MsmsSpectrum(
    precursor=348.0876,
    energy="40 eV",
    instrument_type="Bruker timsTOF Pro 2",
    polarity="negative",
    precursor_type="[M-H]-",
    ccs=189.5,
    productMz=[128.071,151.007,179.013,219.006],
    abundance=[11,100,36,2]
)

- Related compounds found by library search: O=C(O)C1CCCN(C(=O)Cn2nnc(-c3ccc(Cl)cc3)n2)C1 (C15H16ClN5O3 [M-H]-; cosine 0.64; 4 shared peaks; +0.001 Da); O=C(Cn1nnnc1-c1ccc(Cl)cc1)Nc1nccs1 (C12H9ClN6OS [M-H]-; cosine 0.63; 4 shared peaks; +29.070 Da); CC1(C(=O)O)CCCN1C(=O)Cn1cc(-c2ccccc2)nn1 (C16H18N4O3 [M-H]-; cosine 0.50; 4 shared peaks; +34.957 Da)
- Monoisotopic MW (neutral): 349.0942
- Predicted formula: C15H16ClN5O3
- Which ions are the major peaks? 179.013 C7H4ClN4-; 128.071 C6H10NO2-
- Can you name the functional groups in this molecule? carboxylic acid; amide; benzene ring; piperidine; aryl chloride
- Compound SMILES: O=C(O)C1CCCCN1C(=O)Cn1nnc(-c2ccc(Cl)cc2)n1
- Can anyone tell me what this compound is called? 1-{2-[5-(4-chlorophenyl)-2H-1,2,3,4-tetrazol-2-yl]acetyl}piperidine-2-carboxylic acid
